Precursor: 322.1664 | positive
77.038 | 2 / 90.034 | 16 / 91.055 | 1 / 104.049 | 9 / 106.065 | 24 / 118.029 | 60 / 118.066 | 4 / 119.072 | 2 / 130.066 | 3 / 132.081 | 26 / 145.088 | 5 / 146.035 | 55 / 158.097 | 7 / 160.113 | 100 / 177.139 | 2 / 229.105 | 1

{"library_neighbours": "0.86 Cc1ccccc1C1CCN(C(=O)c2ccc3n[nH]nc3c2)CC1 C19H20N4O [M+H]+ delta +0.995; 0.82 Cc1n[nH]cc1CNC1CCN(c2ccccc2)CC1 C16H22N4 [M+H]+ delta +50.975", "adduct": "[M+H]+", "candidate_formulas": "C18H19N5O (+0.5 ppm), C15H20FN5O2 (-3.1 ppm), C17H23NO5 (+4.7 ppm), C13H25FN3O3P (-8.2 ppm), C14H25ClFN3O2 (-8.7 ppm); 26 CHNOPSFCl formulas within 10 ppm", "formula": "C18H19N5O", "diagnostic_ions": "77.038 = phenyl", "groups": "amide, aniline nitrogen, benzene ring, piperidine", "smiles": "c1ccccc1N1CCC(NC(=O)c2ccc3[nH]nnc3c2)CC1", "instrument": "Bruker timsTOF Pro 2", "collision_energy": "40 eV", "ccs": "181.5"}
